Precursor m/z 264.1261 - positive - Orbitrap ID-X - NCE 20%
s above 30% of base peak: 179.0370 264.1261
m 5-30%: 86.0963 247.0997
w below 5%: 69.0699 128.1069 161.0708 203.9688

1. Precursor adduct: [M+H]+
2. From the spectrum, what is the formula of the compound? C14H18ClN3
3. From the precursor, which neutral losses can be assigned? H3N (ammonia) to 247.0997
4. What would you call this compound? Didesethyl Chloroquine
5. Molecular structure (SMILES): c1cnc2cc(Cl)ccc2c1NC(C)CCCN
